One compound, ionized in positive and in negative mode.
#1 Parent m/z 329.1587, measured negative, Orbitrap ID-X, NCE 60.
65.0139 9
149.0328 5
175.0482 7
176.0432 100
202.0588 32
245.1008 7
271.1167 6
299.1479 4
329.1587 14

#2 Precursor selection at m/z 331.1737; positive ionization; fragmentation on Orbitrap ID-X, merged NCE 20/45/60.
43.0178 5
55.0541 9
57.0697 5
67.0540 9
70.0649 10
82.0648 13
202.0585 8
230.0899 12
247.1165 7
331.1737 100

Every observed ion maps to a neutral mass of 330.1660 from 329.1587 as [M-H]-, 330.1664 from 331.1737 as [M+H]+.
1. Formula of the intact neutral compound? C15H21F3N4O
2. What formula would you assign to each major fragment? from the [M+H]+ precursor, 230.0899 C10H11F3N3+; 82.0648 C5H8N+; 70.0649 C4H8N+; 67.0540 C5H7+; 55.0541 C4H7+
3. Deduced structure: Cc1nc(NC2CCN(C3CCOCC3)C2)cc(C(F)(F)F)n1
